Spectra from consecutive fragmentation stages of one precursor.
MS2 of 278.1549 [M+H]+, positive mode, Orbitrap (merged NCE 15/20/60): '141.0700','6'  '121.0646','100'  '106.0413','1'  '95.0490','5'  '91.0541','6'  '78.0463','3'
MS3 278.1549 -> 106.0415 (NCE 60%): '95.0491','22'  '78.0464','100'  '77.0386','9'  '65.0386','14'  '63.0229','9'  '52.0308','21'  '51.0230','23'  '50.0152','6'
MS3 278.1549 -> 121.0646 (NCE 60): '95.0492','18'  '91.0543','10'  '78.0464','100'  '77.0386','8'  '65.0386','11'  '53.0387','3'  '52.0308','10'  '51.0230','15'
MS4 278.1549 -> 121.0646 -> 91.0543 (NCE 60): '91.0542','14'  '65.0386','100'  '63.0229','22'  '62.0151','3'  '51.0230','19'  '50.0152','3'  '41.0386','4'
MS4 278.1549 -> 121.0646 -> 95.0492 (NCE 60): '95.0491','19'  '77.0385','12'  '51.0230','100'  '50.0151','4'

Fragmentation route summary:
C19H20NO+ -(C12H14N)-> C7H6O+
C19H20NO+ -(C11H11N)-> C8H9O+ -(CH2O)-> C7H7+
C19H20NO+ -(C11H11N)-> C8H9O+ -(C2H2)-> C6H7O+
1. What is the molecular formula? C19H19NO
2. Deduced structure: COc1ccc(CNCc2cccc3ccccc23)cc1
3. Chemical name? N-(4-Methoxybenzyl)-1-(naphthalen-1-yl)methanamine
